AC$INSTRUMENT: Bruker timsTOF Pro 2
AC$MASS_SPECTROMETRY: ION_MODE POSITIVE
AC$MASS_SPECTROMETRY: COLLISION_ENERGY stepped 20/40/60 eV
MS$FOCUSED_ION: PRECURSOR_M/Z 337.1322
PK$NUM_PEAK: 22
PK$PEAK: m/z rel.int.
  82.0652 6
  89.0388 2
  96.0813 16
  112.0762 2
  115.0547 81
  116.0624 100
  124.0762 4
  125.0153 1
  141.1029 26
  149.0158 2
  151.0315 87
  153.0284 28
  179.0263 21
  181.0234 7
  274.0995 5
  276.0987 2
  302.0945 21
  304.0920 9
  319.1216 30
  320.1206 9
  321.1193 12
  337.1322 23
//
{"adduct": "[M+H]+", "formula": "C17H21ClN2O3", "smiles": "c1(C2(C(=O)N3CCCC(O)(CC(N)=O)C3)CC2)cccc(Cl)c1"}
